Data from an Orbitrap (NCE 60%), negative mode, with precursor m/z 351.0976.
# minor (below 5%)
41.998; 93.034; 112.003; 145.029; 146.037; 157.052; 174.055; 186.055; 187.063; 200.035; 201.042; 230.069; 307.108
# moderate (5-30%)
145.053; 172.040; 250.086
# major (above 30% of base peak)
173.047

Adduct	[M-H]-
Precursor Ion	C19H15N2O5-
Fragments	250.086 C16H12NO2-; 230.069 C12H10N2O3-; 173.047 C10H7NO2-; 172.040 C10H6NO2-; 145.053 C9H7NO-; 93.034 C6H5O-; 41.998 CNO-
Formula	C19H16N2O5
Rdbe	13
Class	Carboxylic acids and derivatives / Amino acids, peptides, and analogues
Smiles	N(CC(=O)O)C(=O)c1nc(C)c2cc(Oc3ccccc3)ccc2c1O
Name	Roxadustat
